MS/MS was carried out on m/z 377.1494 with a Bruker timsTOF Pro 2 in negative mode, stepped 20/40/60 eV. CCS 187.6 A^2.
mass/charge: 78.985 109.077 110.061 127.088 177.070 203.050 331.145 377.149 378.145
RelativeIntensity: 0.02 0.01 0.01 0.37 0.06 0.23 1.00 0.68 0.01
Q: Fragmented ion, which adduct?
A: [M+HCOO]-
Q: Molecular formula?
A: C13H24N4O4S
Q: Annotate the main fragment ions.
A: 331.145 C13H23N4O4S-; 203.050 C7H11N2O3S-; 177.070 C6H13N2O2S-; 127.088 C6H11N2O-
Q: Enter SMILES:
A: C1CC(NC(=O)NC2CCCCNC2=O)CCN1S(C)(=O)=O
Q: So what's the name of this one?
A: 3-(1-methanesulfonylpiperidin-4-yl)-1-(2-oxoazepan-3-yl)urea
